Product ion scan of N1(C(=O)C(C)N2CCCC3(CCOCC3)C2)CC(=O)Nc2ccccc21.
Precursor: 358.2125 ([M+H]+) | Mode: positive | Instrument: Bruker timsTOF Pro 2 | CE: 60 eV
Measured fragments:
+++, above 30% of base peak	182.155 [C11H20NO+]
++, 5-30%	93.071 [C7H9+]; 95.086 [C7H11+]; 123.082 [C8H11O+]
+, below 5%	79.055 [C6H7+]; 72.082 [C4H10N+]; 77.039 [C6H5+]; 91.055 [C7H7+]; 81.071 [C6H9+]; 138.129 [C9H16N+]
Collision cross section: 186.6
